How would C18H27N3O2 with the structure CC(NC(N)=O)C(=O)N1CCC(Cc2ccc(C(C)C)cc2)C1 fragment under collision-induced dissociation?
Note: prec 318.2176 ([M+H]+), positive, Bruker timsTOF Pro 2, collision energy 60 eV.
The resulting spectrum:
large, > 30 %: 145.1019 [C11H13+]; 133.1019 [C10H13+]; 117.0703 [C9H9+]; 105.0705 [C8H9+]; 91.0547 [C7H7+]
medium, 5–30 %: 204.1754 [C14H22N+]; 159.1179 [C12H15+]; 143.0855 [C11H11+]; 131.0859 [C10H11+]; 130.0786 [C10H10+]; 129.0703 [C10H9+]; 128.0623 [C10H8+]; 115.0548 [C9H7+]; 103.0554 [C8H7+]; 93.0707 [C7H9+]
small, ≤ 5 %: 77.0394 [C6H5+]
